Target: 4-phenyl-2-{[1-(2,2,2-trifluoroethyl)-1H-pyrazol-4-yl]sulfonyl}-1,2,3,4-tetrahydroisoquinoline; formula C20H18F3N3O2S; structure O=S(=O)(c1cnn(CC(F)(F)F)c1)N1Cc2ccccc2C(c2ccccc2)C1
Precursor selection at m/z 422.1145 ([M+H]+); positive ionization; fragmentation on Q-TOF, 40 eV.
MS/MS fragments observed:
#Ion m/z, abundance, assignment
91.055, 15, C7H7+
115.055, 98, C9H7+
130.066, 19, 
165.071, 10, 
178.078, 61, 
193.102, 100, 
208.113, 10, C15H14N+
212.995, 43, C5H4F3N2O2S+
CCS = 183.5
